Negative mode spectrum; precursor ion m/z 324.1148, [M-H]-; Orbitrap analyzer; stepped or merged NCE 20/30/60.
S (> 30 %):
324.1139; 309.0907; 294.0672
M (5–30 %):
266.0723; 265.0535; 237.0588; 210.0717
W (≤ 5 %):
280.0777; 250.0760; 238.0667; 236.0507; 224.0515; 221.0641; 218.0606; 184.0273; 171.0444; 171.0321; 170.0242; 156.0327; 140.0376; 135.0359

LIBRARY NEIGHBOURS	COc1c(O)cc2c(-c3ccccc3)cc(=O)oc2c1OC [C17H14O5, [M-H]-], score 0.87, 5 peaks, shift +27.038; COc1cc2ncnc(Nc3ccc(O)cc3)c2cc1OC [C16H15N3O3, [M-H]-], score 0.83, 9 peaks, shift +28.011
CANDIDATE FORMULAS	C10H20FN5O4S (+0.2 ppm), C10H17F6N3O2 (-1.3 ppm), C18H16FN3O2 (-1.8 ppm), C10H18ClF2N7O (-2.7 ppm), C20H20ClNO (-3.9 ppm); 25 CHNOPSFCl formulas within 5 ppm
FORMULA	C18H16FN3O2
NEUTRAL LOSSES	CH3 (a methyl radical) to 309.0907
SMILES	COc1cc2c(cc1OC)-c1[nH]nc(Nc3cccc(F)c3)c1C2
